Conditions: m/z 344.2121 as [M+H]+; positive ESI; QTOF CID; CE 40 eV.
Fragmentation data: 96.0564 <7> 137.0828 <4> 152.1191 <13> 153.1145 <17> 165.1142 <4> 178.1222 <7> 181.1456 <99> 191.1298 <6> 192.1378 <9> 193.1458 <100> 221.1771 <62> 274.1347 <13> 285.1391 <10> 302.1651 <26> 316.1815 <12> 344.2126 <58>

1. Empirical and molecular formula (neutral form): C15H29N5O2S
2. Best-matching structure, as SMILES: CCn1c(N2CCC(S(=O)(=O)NC(C)C)C2)nnc1C(C)(C)C
